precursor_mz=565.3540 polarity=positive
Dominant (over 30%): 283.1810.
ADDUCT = [2M+H]+
FORMULA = C18H22N2O
FRAGMENTS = 283.1810 C18H23N2O+
RDBE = 9
INSTRUMENT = Bruker timsTOF Pro 2
COLLISION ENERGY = 20 eV
CCS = 244.2
